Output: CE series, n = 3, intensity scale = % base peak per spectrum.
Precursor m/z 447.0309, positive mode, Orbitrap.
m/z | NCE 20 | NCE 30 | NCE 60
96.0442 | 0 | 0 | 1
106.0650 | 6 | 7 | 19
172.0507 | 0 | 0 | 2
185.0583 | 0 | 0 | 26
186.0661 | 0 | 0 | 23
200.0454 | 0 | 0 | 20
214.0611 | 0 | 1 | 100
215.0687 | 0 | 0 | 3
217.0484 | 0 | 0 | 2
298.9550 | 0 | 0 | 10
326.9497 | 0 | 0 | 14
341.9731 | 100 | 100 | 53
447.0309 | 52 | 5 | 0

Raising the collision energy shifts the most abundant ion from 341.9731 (C11H9IN3O2+) to 214.0611 (C11H8N3O2+).
1. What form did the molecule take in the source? [M+H]+
2. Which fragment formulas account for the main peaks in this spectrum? 341.9731 C11H9IN3O2+; 326.9497 C10H6IN3O2+; 214.0611 C11H8N3O2+; 186.0661 C10H8N3O+; 185.0583 C10H7N3O+; 106.0650 C7H8N+
3. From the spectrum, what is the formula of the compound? C18H15IN4O2
4. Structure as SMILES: COc1cc2c(cc1I)ncc1[nH]c(=O)n(C(C)c3ccccn3)c12
5. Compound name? (R)-7-iodo-8-methoxy-1-(1-(pyridin-2-yl)ethyl)-1H-imidazo[4,5-c]quinolin-2(3H)-one
